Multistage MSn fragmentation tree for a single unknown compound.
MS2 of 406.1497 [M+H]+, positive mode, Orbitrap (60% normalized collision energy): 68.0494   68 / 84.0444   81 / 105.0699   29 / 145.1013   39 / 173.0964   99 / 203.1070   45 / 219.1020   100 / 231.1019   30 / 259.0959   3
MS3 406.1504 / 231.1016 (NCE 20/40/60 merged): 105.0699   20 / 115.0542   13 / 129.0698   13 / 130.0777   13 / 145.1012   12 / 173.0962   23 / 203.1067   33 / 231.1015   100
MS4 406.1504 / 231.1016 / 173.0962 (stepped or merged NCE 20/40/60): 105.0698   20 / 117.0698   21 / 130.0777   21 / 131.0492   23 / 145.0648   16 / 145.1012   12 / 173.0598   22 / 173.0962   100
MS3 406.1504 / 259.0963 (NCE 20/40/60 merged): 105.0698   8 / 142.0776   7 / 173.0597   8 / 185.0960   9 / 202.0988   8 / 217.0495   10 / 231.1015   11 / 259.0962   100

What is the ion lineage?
C20H24NO8+, minus C6H9NO5 gives C14H15O3+, minus C2H2O2 gives C12H13O+
C20H24NO8+, minus C5H9NO4 gives C15H15O4+
What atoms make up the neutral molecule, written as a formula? C20H23NO8. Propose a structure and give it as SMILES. CCCc1cc(=O)oc2c(C)c(OCC(=O)NC(CCC(=O)O)C(=O)O)ccc12. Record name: EiM07-16914.
